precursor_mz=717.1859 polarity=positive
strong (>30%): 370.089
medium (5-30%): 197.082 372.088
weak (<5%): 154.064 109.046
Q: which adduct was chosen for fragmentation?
[2M+Na]+
Provide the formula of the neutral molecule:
C18H18FNO3S
Inferred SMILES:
C(=O)(CS(=O)(=O)Cc1ccccc1F)N1CCc2ccccc2C1
Which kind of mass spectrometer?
Bruker timsTOF Pro 2
Energy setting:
60 eV
Collision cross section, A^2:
258.6
